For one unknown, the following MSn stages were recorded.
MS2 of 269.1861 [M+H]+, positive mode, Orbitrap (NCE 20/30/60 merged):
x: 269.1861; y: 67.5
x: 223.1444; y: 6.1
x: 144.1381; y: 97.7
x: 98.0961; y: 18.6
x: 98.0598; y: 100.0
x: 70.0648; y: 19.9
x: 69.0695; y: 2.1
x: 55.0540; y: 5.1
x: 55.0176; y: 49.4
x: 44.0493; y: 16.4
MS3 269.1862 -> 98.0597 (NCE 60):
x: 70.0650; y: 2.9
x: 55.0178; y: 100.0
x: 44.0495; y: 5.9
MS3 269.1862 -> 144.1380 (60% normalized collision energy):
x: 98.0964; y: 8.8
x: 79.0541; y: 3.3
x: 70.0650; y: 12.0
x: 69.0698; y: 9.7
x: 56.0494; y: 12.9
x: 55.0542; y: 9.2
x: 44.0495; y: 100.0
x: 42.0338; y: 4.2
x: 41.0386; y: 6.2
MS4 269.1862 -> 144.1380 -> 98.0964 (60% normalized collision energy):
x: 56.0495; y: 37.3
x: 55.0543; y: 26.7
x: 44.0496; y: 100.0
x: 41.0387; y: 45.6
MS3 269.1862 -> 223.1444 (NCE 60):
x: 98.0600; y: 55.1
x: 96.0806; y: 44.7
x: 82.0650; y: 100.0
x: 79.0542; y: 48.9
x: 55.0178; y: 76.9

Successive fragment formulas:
C14H25N2O3+ -(C9H17NO2)-> C5H8NO+
C14H25N2O3+ -(C6H7NO2)-> C8H18NO+ -(C2H6O)-> C6H12N+
C14H25N2O3+ -(C2H6O)-> C12H19N2O2+
Question: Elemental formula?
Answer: C14H24N2O3
Question: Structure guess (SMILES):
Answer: C1CCC(COCC)CN1C(=O)C1CCCC(=O)N1
